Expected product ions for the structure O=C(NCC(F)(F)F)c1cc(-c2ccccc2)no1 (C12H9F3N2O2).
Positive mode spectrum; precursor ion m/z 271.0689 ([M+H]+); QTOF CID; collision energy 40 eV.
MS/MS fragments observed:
116.050:100 106.010:85 77.039:46 104.051:31 89.039:28 103.055:28 91.055:26 144.045:26
